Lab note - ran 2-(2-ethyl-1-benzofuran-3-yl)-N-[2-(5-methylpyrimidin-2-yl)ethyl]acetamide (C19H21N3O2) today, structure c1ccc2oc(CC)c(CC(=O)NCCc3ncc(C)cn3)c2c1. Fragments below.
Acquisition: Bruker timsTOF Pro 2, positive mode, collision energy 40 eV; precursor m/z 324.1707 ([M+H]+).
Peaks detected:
mz, Int.
91.055, 2.2
109.077, 8.6
121.077, 100.0
131.050, 4.0
131.086, 4.0
145.066, 3.2
159.081, 27.1
CCS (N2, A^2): 180.6
